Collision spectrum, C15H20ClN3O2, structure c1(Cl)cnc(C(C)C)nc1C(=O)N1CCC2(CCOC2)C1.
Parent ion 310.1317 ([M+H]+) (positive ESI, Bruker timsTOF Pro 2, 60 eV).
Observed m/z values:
# dominant [>30%]
85.9792, 112.9905 [C4H2ClN2+]
# intermediate [5-30%]
77.0388 [C6H5+], 91.0542 [C7H7+], 155.0371 [C7H8ClN2+]
# minor [<5%]
79.0542 [C6H7+], 81.0699 [C6H9+], 82.0659 [C5H8N+], 96.0809 [C6H10N+]
Collision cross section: 171.5
